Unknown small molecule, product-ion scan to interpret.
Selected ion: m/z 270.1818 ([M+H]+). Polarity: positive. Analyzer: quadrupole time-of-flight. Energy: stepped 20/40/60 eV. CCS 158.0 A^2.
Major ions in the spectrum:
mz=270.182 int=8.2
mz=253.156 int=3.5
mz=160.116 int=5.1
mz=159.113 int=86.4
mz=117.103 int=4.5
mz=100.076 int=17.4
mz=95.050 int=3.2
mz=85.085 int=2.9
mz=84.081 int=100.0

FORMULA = C13H23N3O3
GROUPS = amide, primary amine, morpholine
SMILES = CC(=O)NCC1CN(C(=O)C2(N)CCCC2)CCO1
